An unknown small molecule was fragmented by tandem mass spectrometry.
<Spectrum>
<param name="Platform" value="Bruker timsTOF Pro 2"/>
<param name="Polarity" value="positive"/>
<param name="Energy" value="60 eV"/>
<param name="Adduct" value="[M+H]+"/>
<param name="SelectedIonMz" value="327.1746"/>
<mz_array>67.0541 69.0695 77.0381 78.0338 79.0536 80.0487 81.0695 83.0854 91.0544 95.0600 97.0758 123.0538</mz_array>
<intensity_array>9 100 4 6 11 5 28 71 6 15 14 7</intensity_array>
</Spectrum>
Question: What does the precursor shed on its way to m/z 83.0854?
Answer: C10H16N2O3S
Question: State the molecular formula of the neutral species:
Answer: C16H26N2O3S
Question: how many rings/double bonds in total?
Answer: 5
Question: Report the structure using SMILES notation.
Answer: CC(C)C1CCC(c2nc(C3(S(C)(=O)=O)CCC3)no2)CC1
